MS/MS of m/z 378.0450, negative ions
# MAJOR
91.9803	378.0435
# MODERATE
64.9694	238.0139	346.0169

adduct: [M-H]-
neutral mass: 379.0524
formula: C15H16F3NO3S2
precursor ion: C15H15F3NO3S2-
groups: methoxy; sulfonamide; benzene ring; thiophene; trifluoromethyl
smiles: COC(CNS(=O)(=O)Cc1ccc(C(F)(F)F)cc1)c1ccsc1
instrument: Orbitrap ID-X
collision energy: 20% (normalized)
